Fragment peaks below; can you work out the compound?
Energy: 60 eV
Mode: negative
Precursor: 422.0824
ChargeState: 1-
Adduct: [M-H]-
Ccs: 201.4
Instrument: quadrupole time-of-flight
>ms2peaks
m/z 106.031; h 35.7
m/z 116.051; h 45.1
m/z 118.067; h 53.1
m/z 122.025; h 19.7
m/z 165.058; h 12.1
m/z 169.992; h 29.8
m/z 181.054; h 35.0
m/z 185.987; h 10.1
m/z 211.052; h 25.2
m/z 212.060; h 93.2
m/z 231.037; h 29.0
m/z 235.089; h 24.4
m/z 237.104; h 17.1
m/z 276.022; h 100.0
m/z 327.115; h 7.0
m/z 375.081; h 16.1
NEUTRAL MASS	423.0889
FORMULA	C21H17N3O5S
SMILES	S(=O)(=O)(Nc1ccc(C(=O)N2CCc3ccccc32)cc1)c1cccc([N+](=O)[O-])c1
